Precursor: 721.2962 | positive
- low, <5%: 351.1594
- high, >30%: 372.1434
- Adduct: [2M+Na]+
- what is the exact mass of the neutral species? 349.1539
- Formula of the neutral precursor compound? C19H19N5O2
- What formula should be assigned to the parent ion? C38H38N10NaO4+
- Instrument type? Bruker timsTOF Pro 2
- Energy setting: 20 eV
- CCS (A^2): 277.2
